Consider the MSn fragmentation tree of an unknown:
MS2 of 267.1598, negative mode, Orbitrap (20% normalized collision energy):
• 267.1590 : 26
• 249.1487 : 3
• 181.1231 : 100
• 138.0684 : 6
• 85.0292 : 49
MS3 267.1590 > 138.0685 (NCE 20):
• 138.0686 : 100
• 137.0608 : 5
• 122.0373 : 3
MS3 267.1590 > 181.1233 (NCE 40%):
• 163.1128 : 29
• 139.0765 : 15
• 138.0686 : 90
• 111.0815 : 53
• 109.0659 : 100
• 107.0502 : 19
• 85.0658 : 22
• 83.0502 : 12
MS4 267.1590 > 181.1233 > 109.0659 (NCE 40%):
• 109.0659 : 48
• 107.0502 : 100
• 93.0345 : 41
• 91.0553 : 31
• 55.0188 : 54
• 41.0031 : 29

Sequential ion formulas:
C15H23O4- -(C7H13O2)-> C8H10O2-
C15H23O4- -(C4H6O2)-> C11H17O2- -(C4H8O)-> C7H9O-
{"adduct": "[M-H]-", "formula": "C15H24O4", "smiles": "CC(C)C(=O)C1(C(C)CC(=O)O)CCC(C)C(=O)C1", "name": "Acoric acid"}
